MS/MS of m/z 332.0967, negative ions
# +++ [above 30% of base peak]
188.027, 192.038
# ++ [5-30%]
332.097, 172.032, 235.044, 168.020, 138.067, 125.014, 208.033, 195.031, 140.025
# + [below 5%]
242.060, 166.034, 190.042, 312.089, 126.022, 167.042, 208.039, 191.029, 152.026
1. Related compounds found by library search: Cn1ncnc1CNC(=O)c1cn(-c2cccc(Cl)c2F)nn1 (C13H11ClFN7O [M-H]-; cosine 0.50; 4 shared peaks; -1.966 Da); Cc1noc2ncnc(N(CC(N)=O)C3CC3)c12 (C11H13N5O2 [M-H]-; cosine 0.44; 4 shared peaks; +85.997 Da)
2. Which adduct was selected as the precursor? [M-H]-
3. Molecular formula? C15H13F2N5O2
4. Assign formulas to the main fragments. 235.044 C10H5F2N4O-; 168.020 C9H2N3O-; 138.067 C6H8N3O-
5. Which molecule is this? 5-{5-[2-(difluoromethyl)-1H-1,3-benzodiazol-4-yl]-1,2,4-oxadiazol-3-yl}piperidin-2-one
6. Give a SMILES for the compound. O=C1CCC(c2noc(-c3cccc4[nH]c(C(F)F)nc34)n2)CN1
7. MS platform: Bruker timsTOF Pro 2
8. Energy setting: 40 eV
9. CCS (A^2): 179.3
